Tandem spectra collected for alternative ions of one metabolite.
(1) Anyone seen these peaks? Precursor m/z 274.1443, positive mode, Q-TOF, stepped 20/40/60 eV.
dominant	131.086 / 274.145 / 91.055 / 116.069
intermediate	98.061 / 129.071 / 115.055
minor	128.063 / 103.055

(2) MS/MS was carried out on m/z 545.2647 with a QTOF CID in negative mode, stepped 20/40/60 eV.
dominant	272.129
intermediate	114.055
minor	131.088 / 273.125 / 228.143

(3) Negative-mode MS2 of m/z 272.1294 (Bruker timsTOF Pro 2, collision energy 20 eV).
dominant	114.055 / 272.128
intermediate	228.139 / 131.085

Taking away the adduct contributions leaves 273.1370 from 274.1443 as [M+H]+, 273.1360 from 545.2647 as [2M-H]-, 273.1367 from 272.1294 as [M-H]-.
What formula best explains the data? C16H19NO3
Annotated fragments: from the [2M-H]- precursor, 272.129 C16H18NO3-; 114.055 C5H8NO2-
Resolved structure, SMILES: O=C(O)C1CCN(C(=O)C2CCCc3ccccc32)C1
